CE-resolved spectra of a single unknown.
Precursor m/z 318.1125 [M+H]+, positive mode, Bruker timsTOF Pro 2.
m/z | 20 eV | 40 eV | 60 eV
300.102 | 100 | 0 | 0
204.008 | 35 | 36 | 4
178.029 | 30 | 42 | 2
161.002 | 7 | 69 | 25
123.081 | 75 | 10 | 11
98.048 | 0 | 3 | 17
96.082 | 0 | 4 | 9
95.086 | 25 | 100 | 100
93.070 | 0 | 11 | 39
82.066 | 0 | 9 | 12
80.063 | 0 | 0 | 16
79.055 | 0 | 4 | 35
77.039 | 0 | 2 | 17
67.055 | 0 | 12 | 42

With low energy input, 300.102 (C12H18N3O4S+) is the prominent product ion; with high energy input, 95.086 (C7H11+) is.
{"fragments": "300.102 C12H18N3O4S+; 204.008 C5H6N3O4S+; 161.002 C4H5N2O3S+; 123.081 C8H11O+; 98.048 C4H6N2O+; 95.086 C7H11+; 93.070 C7H9+; 82.066 C5H8N+", "formula": "C12H19N3O5S", "smiles": "Cc1onc(N)c1S(=O)(=O)NC1CCCCCC1C(=O)O"}
